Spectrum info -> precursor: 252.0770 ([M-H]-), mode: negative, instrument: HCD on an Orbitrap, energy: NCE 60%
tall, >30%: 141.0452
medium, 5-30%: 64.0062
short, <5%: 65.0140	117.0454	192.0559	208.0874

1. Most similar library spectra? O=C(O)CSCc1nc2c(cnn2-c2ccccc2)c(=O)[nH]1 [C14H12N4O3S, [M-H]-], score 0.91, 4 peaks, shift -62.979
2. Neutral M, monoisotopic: 253.0851
3. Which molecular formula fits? C14H11N3O2
4. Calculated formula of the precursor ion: C14H10N3O2-
5. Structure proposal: Cc1nn(-c2ccccc2)c2ncc(C(=O)O)cc12
